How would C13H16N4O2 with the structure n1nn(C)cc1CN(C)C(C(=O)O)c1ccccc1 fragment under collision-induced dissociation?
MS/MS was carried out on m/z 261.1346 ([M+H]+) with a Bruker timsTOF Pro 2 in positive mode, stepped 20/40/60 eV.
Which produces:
strong (>30%): 68.0502 77.0393 79.0549 120.0812 127.0983 135.0446 166.0867 215.1294
medium (5-30%): 97.0768 99.0922 107.0496 261.1351
Collision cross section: 159.1
